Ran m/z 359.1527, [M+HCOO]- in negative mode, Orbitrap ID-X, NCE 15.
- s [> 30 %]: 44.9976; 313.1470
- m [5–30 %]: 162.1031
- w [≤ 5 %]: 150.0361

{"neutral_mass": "314.1543", "formula": "C17H19FN4O", "fragments": "313.1470 C17H18FN4O-, 162.1031 C9H12N3-", "smiles": "O=C(NCc1ccc(F)cc1)N1CCn2nc(C3CC3)cc2C1"}
